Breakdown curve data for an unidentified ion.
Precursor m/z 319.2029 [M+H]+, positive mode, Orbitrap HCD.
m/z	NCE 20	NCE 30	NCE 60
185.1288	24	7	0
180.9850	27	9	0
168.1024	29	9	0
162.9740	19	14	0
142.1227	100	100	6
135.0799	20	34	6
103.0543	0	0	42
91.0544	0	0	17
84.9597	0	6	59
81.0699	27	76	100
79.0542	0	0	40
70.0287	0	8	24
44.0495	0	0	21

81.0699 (C6H9+) becomes the base peak at high energy, while 142.1227 (C8H16NO+) holds that role at low energy.
Q: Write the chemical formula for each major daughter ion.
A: 185.1288 C9H17N2O2+; 168.1024 C9H14NO2+; 142.1227 C8H16NO+; 135.0799 C9H11O+; 103.0543 C8H7+; 91.0544 C7H7+; 81.0699 C6H9+; 79.0542 C6H7+
Q: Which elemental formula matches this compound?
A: C18H26N2O3
Q: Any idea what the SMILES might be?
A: COCC(NC(=O)N1CCOCC2(CCC2)C1)c1ccccc1
